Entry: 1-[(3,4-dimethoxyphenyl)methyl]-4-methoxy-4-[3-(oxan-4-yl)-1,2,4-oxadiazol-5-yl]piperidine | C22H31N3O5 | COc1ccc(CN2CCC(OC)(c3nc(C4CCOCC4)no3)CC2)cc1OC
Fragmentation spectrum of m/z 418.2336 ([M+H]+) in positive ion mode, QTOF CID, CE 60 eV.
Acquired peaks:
151.0760 999 C9H11O2+
136.0521 46
135.0449 75 C8H7O2+
108.0573 85
107.0497 229 C7H7O+
106.0417 24
105.0342 21 C7H5O+
91.0549 46 C7H7+
90.0473 27 C7H6+
77.0396 20 C6H5+
Collision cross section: 209.6
